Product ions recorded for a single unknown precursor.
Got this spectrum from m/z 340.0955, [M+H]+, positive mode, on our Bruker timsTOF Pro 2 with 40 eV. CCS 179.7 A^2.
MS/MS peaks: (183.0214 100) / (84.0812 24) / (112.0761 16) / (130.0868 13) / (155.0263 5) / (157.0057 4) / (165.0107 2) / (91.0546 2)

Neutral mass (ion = [M+H]+): 340.0955 - 1.0073 = 339.0882 Da.
Within 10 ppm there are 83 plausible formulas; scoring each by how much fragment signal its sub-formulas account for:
C16H18ClNO5 +2.6 ppm, 100%
C15H18NO6P +3.1 ppm, 100%
C13H20F2NO3PS +3.7 ppm, 100%
C13H15FN5O3P -4.2 ppm, 100%
Tie-break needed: C16H18ClNO5 = C15H18NO6P on fragment coverage. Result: C16H18ClNO5 (+2.6 ppm, RDBE 8).
Top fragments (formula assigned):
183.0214 C9H8ClO2+, loss of C7H11NO3
157.0057 C7H6ClO2+, loss of C9H13NO3
155.0263 C8H8ClO+, loss of C8H11NO4
130.0868 C6H12NO2+, loss of C10H7ClO3
112.0761 C6H10NO+, loss of C10H9ClO4
84.0812 C5H10N+, loss of C11H9ClO5
Which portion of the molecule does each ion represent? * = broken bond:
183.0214 *Cc1cc(Cl)c2c(c1)OCCO2
130.0868 *N1CCC(C)(C(=O)O)C1
84.0812 *N1CCC(*)(C)C1
Note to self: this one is O1CCOc2cc(CC(=O)N3CCC(C)(C(=O)O)C3)cc(Cl)c21, C16H18ClNO5.
